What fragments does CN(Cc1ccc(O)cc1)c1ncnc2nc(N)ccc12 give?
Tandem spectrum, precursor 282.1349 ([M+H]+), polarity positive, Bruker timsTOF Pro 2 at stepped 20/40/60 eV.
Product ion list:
large, 30-100% | 107.049 / 176.094 / 282.135
medium, 5-30% | 77.038 / 134.059 / 149.082
small, 0-5% | 79.054 / 105.045 / 122.072 / 132.056 / 147.067 / 174.078
Collision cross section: 164.8
